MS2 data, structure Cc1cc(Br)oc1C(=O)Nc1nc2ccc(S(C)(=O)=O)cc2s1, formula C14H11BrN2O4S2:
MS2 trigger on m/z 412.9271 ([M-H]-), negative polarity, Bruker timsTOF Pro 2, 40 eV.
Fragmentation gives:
# Product m/z	RA	Ion
78.920	100	Br-
412.926	16	C14H10BrN2O4S2-
333.942	14	C13H7BrN2O2S-
277.006	9
227.003	4
226.021	3
132.999	3	C7H3NS-
226.992	3
226.028	2
133.001	2
Collision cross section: 188.6
